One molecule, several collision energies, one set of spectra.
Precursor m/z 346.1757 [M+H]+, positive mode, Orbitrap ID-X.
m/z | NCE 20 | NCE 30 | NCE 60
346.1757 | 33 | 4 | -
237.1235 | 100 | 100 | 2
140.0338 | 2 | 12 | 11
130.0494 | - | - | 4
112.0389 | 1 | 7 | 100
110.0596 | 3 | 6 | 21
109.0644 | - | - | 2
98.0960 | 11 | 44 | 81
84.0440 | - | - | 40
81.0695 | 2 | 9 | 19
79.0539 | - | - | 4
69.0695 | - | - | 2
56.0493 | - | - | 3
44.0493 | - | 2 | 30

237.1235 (C12H17N2O3+) is most intense at low collision energy but is overtaken by 112.0389 (C5H6NO2+) at high collision energy.
Formula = C18H23N3O4
Smiles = Cc1cc(OCC2CCCN(C(=O)CN3C(=O)CCC3=O)C2)ccn1
